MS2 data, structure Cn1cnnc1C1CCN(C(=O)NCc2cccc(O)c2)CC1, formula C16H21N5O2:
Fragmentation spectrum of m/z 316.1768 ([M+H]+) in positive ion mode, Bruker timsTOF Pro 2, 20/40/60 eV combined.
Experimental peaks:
107.0499 (7, C7H7O+), 122.0718 (8, C6H8N3+), 123.0800 (7), 150.1033 (20, C8H12N3+), 167.1300 (10, C8H15N4+), 193.1095 (100, C9H13N4O+), 316.1773 (29, C16H22N5O2+)
